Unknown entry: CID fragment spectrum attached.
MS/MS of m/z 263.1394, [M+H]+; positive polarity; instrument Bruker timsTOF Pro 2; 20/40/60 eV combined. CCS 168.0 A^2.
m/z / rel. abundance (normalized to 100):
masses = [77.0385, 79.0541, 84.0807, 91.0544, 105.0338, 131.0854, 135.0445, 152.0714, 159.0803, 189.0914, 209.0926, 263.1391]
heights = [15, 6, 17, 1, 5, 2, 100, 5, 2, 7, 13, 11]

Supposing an [M+H]+ ion, M works out to 263.1394 - 1.0073 = 262.1321 Da.
At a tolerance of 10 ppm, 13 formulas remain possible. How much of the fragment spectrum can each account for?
C14H18N2O3 +1.5 ppm, 98%
C12H20F2N2S +2.3 ppm, 30%
C9H19ClN6O +4.7 ppm, 78%
C8H19N6O2P +5.4 ppm, 30%
C7H15FN8O2 +7.3 ppm, 87%
Preferred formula C14H18N2O3 -- +1.5 ppm, RDBE 7, strongest fragment support.
Product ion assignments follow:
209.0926 C10H13N2O3+, loss of C4H6
152.0714 C8H10NO2+, loss of C6H9NO
135.0445 C8H7O2+, loss of C6H12N2O
105.0338 C7H5O+, loss of C7H14N2O2
84.0807 C5H10N+, loss of C9H9NO3
79.0541 C6H7+, loss of C8H12N2O3
77.0385 C6H5+, loss of C8H14N2O3; phenyl
Which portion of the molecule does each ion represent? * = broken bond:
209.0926 *NCC(=O)NCc1cccc2c1OCO2
152.0714 *NCc1cccc2c1OCO2
135.0445 *Cc1cccc2c1OCO2
84.0807 *CNCC1CC1
Everything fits N(Cc1cccc2c1OCO2)C(=O)CNCC1CC1, a C14H18N2O3 molecule.
